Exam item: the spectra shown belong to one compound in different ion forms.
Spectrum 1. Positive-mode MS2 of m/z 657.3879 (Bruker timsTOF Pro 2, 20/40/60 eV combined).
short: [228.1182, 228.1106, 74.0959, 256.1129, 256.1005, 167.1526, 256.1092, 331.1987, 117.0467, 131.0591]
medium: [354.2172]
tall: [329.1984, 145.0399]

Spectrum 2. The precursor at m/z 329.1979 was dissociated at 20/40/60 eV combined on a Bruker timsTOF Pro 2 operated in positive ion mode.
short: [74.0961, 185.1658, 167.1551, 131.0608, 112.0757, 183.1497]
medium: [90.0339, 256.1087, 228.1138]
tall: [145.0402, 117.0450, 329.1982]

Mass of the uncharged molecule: 328.1903 from 657.3879 as [2M+H]+, 328.1906 from 329.1979 as [M+H]+.
Formula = C18H24N4O2
Fragments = from the [2M+H]+ precursor, 329.1984 C18H25N4O2+, 145.0399 C8H5N2O+
Smiles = C(C)(C)N(C)C(=O)C1CCN(C(=O)c2cccc3[nH]ncc23)CC1
